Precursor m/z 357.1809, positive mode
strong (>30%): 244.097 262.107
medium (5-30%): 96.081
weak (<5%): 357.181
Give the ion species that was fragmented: [M+H]+
Candidate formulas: C20H24N2O4 (0.0 ppm), C20H30ClFS (-1.3 ppm), C15H25ClN6O2 (+2.4 ppm), C21H25FN2S (+3.9 ppm), C23H23F3 (-4.4 ppm); 30 CHNOPSFCl formulas within 5 ppm
Formula: C20H24N2O4
Label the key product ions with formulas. 244.097 C14H14NO3+, 96.081 C6H10N+
Predicted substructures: amide; imide; benzene ring
Molecular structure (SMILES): O=C1CCCCCN1C(=O)c1cccc(C(=O)N2CCCCCC2=O)c1
Instrument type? Orbitrap ID-X
CE: 20% (normalized)
